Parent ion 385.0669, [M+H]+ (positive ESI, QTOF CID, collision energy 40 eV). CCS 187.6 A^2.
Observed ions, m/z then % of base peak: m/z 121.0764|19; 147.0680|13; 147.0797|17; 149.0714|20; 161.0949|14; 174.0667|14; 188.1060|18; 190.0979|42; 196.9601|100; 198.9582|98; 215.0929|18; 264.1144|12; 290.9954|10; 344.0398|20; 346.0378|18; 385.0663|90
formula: C18H17BrN4O
groups: amide, benzene ring, pyridine, pyrazole, aryl bromide
smiles: Cc1ccc(Br)c(C(=O)Nc2ccc(-n3nc(C)cc3C)nc2)c1
